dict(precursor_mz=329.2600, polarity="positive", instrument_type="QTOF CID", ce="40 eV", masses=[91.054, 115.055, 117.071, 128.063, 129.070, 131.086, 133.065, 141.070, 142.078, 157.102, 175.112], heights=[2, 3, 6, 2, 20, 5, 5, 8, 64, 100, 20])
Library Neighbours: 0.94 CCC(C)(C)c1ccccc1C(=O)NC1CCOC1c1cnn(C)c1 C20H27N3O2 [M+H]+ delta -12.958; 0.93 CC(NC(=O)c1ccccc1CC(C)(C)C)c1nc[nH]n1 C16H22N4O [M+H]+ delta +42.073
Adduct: [M+H]+
Candidate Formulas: C20H37ClO (-1.7 ppm), C21H32N2O (+3.8 ppm), C18H36N2OS (-6.4 ppm), C16H32F4N2 (+7.8 ppm); 8 CHNOPSFCl formulas within 10 ppm
Formula: C21H32N2O
Precursor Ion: C21H33N2O+
Smiles: CCC(C)(C)c1ccccc1C(=O)N1CCC(NCC2CC2)CC1
